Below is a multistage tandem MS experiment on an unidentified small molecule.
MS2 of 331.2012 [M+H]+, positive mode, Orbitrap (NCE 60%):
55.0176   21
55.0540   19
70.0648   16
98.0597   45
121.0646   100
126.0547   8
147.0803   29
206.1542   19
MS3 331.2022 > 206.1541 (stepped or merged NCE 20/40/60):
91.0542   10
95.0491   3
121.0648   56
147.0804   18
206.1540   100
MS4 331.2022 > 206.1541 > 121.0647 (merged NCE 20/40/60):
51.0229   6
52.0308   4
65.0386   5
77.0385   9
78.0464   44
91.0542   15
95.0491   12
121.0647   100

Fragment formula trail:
C19H27N2O3+ -(C6H7NO2)-> C13H20NO+ -(C5H11N)-> C8H9O+
1. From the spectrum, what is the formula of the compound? C19H26N2O3
2. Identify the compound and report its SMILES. COc1ccc(CC2CCCN(C(=O)C3CCNC(=O)C3)C2)cc1
